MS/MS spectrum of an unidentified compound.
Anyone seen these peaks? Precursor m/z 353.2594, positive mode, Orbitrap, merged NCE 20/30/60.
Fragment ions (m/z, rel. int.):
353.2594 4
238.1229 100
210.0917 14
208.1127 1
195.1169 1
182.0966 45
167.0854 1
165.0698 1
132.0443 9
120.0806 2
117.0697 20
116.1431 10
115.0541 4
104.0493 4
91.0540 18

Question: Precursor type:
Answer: [M]+
Question: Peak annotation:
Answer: 238.1229 C16H16NO+; 210.0917 C14H12NO+; 182.0966 C13H12N+; 132.0443 C8H6NO+; 116.1431 C7H18N+; 104.0493 C7H6N+
Question: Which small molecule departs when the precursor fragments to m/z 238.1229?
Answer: C7H17N
Question: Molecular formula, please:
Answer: C23H33N2O+
Question: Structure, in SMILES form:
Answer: CC(C)[N+](C)(CCC(C(N)=O)(c1ccccc1)c1ccccc1)C(C)C
Question: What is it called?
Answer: isopropamide
